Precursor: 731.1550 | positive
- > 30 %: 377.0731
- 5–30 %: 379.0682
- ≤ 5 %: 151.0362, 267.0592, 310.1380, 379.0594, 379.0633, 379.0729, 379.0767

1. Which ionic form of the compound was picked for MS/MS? [2M+Na]+
2. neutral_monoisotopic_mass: 354.0820
3. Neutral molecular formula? C14H18N4O3S2
4. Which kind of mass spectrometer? Bruker timsTOF Pro 2
5. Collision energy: stepped 20/40/60 eV
6. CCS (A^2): 267.6
